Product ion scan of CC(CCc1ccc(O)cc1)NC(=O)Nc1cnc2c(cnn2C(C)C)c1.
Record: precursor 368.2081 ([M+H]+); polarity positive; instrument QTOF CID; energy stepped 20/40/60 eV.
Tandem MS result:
[105.0451:130] [106.0422:30] [107.0502:78] [133.0401:78] [134.0369:27] [135.0671:84] [161.0465:1000] [166.1235:33] [177.1139:20] [203.0934:320] [368.2084:491]
